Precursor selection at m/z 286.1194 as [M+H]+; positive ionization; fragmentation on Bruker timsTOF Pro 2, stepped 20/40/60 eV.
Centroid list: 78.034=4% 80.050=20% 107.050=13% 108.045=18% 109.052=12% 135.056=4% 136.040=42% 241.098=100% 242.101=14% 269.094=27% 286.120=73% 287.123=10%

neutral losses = H3N (ammonia) to 269.094; CH3NO (formamide (or NH3 + CO)) to 241.098
formula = C15H15N3O3
rdbe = 10
groups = amide, benzene ring, pyridine
smiles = Cn1ccc(C(=O)Nc2ccc(CC(N)=O)cc2)cc1=O
